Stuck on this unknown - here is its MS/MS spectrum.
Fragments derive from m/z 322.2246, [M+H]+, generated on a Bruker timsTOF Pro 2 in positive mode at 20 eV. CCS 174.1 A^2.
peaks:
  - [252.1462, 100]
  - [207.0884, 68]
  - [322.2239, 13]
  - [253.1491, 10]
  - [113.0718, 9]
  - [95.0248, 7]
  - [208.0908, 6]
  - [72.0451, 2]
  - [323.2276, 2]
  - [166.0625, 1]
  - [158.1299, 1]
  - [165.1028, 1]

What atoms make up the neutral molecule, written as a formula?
C16H27N5O2
Functional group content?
amide, urea, piperazine, pyrazole
Which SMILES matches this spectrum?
CCC(CC)n1nccc1C(=O)N1CCN(C(=O)N(C)C)CC1
